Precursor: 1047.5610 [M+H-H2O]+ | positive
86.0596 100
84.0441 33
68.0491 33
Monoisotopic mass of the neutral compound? 1064.5641. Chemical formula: C50H80N8O17. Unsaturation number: 15. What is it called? Pneumocandin B0. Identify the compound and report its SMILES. CCC(C)CC(C)CCCCCCCCC(=O)NC1CC(O)C(O)NC(=O)C2C(O)CCN2C(=O)C(C(O)CC(N)=O)NC(=O)C(C(O)C(O)c2ccc(O)cc2)NC(=O)C2CC(O)CN2C(=O)C(C(C)O)NC1=O. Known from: Glarea lozoyensis. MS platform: Orbitrap ID-X. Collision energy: NCE 60%.
